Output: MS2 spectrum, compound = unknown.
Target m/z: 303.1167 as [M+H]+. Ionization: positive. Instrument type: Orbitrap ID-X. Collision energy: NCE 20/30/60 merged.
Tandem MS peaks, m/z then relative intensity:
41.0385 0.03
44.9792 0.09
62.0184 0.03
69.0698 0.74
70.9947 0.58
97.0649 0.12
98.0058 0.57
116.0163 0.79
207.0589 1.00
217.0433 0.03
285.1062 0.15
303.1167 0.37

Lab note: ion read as [M+H]+, so M = 303.1167 - 1.0073 = 302.1094 Da.
My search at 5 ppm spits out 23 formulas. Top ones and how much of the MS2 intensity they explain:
C8H20ClFN6OS +0.8 ppm, 86%
C7H20FN6O2PS +1.4 ppm, 100%
C16H18N2O2S +1.7 ppm, 100%
C13H19FN2O3S -2.0 ppm, 99%
Fragment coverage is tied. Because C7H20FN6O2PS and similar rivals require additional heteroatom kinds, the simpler C16H18N2O2S is chosen (+1.7 ppm; RDBE 9).
Explained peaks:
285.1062 C16H17N2OS+, loss of water (H2O)
207.0589 C10H11N2OS+, loss of C6H8O
116.0163 C4H6NOS+, loss of C12H13NO
98.0058 C4H4NS+, loss of C12H15NO2
69.0698 C5H9+, loss of C11H10N2O2S
Cleaved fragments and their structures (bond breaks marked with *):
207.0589 *Nc1cccc(OCc2cscn2)c1
116.0163 *OCc1cscn1
98.0058 *Cc1cscn1
69.0698 *C1CCCC1
The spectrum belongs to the C16H18N2O2S compound O=C(Nc1cccc(OCc2cscn2)c1)C1CCCC1.
